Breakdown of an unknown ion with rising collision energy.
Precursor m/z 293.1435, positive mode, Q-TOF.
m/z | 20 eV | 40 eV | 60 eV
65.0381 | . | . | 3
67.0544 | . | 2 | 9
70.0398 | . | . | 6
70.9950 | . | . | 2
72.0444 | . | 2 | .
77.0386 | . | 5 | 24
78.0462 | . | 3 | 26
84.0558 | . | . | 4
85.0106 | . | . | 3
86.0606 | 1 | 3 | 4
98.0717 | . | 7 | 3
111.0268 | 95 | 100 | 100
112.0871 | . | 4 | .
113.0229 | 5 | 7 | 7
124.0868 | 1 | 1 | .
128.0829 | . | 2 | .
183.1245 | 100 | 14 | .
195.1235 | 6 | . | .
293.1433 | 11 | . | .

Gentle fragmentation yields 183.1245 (C8H15N4O+) as the main ion, while stronger fragmentation makes 111.0268 (C6H7S+) the main ion.
What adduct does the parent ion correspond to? [M+H]+
Main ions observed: 183.1245 C8H15N4O+; 111.0268 C6H7S+
Chemical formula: C14H20N4OS
Molecular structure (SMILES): CCn1cnnc1C1CN(Cc2ccc(C)s2)CCO1
Name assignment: 2-(4-ethyl-4H-1,2,4-triazol-3-yl)-4-[(5-methylthiophen-2-yl)methyl]morpholine
